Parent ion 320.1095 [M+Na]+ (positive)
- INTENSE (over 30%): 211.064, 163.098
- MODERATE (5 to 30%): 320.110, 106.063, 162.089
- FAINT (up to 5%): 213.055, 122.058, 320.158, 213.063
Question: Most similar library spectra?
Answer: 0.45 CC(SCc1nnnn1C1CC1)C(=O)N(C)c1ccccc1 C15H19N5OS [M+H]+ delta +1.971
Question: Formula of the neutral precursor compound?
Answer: C15H20FNO2S
Question: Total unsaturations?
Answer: 6
Question: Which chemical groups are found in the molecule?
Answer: amide; benzene ring; aryl fluoride
Question: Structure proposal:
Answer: CC(C(=O)NC1CCCC1)S(=O)Cc1ccc(F)cc1
Question: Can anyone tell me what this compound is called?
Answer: N-cyclopentyl-2-[(4-fluorophenyl)methanesulfinyl]propanamide
Question: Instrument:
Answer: Bruker timsTOF Pro 2
Question: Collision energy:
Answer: 20/40/60 eV combined
Question: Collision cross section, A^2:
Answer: 180.9
